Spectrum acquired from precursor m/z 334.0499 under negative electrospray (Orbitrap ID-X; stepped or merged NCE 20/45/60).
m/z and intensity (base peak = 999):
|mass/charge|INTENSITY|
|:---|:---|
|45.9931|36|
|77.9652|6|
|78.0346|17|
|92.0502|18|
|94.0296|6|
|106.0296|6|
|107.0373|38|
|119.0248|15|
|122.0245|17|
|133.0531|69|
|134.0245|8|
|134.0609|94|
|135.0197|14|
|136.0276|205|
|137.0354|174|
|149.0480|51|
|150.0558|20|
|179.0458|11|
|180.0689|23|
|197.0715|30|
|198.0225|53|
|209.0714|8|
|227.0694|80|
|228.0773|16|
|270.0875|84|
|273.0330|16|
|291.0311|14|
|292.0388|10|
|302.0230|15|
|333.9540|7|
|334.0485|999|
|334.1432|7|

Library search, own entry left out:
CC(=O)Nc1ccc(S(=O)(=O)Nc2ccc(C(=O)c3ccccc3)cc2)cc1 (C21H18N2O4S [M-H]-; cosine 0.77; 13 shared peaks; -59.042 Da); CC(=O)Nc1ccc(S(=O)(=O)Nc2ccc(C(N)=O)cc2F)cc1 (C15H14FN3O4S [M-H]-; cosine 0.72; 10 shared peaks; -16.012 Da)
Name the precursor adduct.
[M-H]-
What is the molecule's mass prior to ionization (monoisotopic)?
335.0576
Formula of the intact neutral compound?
C14H13N3O5S
Loss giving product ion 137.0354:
C8H7NO3S
Which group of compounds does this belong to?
Benzene and substituted derivatives / Sulfanilides
Functional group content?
amide, aniline nitrogen, nitro, sulfonamide, benzene ring
SMILES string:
N(c1ccc([N+](=O)[O-])cc1)S(=O)(=O)c1ccc(NC(C)=O)cc1
Name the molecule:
sulfanitran
